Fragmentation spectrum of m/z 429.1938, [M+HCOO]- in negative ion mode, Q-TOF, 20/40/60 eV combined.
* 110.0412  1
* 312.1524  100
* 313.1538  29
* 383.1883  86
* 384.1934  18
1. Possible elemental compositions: C21H25FN4O2 (-1.5 ppm), C20H29FO6 (+2.0 ppm), C17H34Cl2N2O3 (+2.5 ppm), C21H30F2O2S (+5.6 ppm); 66 CHNOPSFCl formulas within 10 ppm
2. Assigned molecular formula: C21H25FN4O2
3. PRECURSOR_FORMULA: C22H26FN4O4-
4. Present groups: amide, tertiary amine, urea, benzene ring, piperazine, aryl fluoride
5. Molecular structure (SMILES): CCNC(=O)N1CCN(C(C(=O)Nc2ccc(F)cc2)c2ccccc2)CC1
